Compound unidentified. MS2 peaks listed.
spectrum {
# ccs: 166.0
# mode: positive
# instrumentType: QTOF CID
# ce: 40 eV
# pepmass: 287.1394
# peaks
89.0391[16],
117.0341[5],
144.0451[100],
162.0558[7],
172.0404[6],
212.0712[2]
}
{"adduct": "[M+H]+", "fragments": "172.0404 C10H6NO2+; 144.0451 C9H6NO+", "formula": "C16H18N2O3", "name": "3-(2,6-dimethylmorpholine-4-carbonyl)-1,2-dihydroisoquinolin-1-one", "smiles": "CC1CN(C(=O)c2cc3ccccc3c(=O)[nH]2)CC(C)O1"}
